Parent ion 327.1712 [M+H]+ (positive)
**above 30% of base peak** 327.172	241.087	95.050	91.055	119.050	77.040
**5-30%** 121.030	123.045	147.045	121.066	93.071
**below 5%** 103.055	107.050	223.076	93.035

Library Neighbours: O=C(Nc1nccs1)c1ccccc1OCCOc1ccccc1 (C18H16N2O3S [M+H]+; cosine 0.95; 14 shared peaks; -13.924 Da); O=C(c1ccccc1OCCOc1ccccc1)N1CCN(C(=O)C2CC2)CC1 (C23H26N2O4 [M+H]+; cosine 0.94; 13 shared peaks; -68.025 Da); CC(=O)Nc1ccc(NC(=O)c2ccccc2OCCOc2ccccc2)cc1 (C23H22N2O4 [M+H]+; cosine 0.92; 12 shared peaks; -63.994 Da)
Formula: C19H22N2O3
Smiles: NC1CCN(C(=O)c2ccccc2OCCOc2ccccc2)C1
Name: 1-[2-(2-phenoxyethoxy)benzoyl]pyrrolidin-3-amine
Instrument: Bruker timsTOF Pro 2
Collision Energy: stepped 20/40/60 eV
Ccs: 177.4
